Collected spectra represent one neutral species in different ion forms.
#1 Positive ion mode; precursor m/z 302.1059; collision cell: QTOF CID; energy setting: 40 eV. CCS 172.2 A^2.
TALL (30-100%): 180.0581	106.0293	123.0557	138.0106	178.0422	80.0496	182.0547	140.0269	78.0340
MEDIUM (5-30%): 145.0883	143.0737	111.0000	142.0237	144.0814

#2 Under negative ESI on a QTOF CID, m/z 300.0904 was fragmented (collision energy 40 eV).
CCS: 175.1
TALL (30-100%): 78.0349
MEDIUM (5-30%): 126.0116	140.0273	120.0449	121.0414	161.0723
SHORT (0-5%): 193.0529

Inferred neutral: 301.0986 from 302.1059 as [M+H]+; 301.0977 from 300.0904 as [M-H]-
{"formula": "C16H16ClN3O", "fragments": "from the [M+H]+ precursor, 180.0581 C10H11ClN+; 178.0422 C10H9ClN+; 138.0106 C7H5ClN+; 123.0557 C6H7N2O+; 106.0293 C6H4NO+", "smiles": "n1ccc(C(=O)NC2CCN(c3ccc(Cl)cc3)C2)cc1"}
